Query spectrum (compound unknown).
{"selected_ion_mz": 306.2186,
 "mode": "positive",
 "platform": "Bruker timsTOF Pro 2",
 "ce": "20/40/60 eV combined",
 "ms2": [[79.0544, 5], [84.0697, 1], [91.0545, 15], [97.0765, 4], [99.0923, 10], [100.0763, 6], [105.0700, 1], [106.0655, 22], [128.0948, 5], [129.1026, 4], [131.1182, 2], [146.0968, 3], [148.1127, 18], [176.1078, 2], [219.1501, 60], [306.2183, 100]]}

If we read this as [M+H]+, the neutral should be 306.2186 - 1.0073 = 305.2113 Da.
The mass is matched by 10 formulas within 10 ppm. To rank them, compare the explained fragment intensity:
C17H27N3O2 +3.3 ppm, 99%
C10H24FN9O +8.3 ppm, 61%
C12H28ClN7 +6.1 ppm, 47%
C22H27N -9.9 ppm, 41%
We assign C17H27N3O2, which fits the MS/MS peaks best (+3.3 ppm; RDBE = 6).
Fragment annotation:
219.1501 C13H19N2O+, loss of C4H9NO
148.1127 C10H14N+, loss of C7H14N2O2
129.1026 C6H13N2O+, loss of C11H15NO
128.0948 C6H12N2O+, loss of C11H16NO
106.0655 C7H8N+, loss of C10H20N2O2
100.0763 C5H10NO+, loss of C12H18N2O
99.0923 C5H11N2+, loss of C12H17NO2
91.0545 C7H7+, loss of C10H21N3O2; benzyl/tropylium
79.0544 C6H7+, loss of C11H21N3O2
Fragment-to-structure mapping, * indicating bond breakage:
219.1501 *C(c1ccccc1)N1CCN(CCO)CC1
129.1026 *N1CCN(CCO)CC1
128.0948 *N1CCN(CCO)CC1
99.0923 *CN1CCN(*)CC1
The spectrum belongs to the C17H27N3O2 compound CC(C)NC(=O)C(c1ccccc1)N1CCN(CCO)CC1.
